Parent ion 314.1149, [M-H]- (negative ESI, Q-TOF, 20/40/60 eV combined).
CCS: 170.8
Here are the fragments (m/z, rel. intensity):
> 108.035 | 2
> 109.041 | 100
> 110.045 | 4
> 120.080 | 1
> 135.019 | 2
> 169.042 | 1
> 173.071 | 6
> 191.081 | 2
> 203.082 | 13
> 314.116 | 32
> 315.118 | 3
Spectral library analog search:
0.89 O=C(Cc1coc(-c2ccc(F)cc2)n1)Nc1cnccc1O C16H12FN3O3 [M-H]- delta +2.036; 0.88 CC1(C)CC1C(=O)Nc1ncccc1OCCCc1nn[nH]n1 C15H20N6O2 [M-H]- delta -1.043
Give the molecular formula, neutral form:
C16H17N3O4
Which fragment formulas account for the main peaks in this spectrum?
203.082 C11H11N2O2-; 173.071 C10H9N2O-; 109.041 C5H5N2O-
What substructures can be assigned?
amide; pyridine; piperidine; furan
Tentative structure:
O=C(Nc1ncccc1O)C1CCCN(C(=O)c2ccco2)C1
